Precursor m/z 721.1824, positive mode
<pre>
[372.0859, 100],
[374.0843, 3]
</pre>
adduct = [2M+Na]+
formula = C15H18F3NO3S
instrument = Bruker timsTOF Pro 2
collision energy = 20 eV
ccs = 246.8
